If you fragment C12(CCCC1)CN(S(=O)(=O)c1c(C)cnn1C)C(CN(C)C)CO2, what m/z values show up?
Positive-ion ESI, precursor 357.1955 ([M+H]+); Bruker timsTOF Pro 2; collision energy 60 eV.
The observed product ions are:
High (over 30%): m/z 79.0549 [C6H7+]	81.0704 [C6H9+]	111.0557	140.1076 [C8H14NO+]	159.0229
Mid (5 to 30%): m/z 77.0391 [C6H5+]	83.0610 [C4H7N2+]	94.0658 [C6H8N+]	110.0970 [C7H12N+]	112.1124 [C7H14N+]	122.0972 [C8H12N+]
